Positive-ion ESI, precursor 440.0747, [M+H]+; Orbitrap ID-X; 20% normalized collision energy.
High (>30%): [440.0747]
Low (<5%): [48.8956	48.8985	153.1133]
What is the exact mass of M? 439.0678. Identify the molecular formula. C17H22BrN5O2S. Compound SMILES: Cc1cc(N(C)C)nc(N2CCN(S(=O)(=O)c3ccc(Br)cc3)CC2)n1.
